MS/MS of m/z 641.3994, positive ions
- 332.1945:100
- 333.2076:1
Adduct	[2M+Na]+
Formula	C16H27N3O3
Fragments	332.1945 C16H27N3NaO3+
Rdbe	5
Instrument	Bruker timsTOF Pro 2
Collision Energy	stepped 20/40/60 eV
Ccs	245.9
